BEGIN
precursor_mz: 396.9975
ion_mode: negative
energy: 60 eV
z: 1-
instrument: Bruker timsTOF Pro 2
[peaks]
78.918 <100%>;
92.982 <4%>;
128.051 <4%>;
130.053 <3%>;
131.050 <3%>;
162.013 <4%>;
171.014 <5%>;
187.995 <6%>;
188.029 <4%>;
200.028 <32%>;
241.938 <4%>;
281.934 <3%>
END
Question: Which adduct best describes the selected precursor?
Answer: [M-H]-
Question: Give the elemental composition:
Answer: C14H15BrN4O3S
Question: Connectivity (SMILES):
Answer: CC(=O)N1CC(OCC(=O)Nc2cc(-c3ccc(Br)s3)n[nH]2)C1
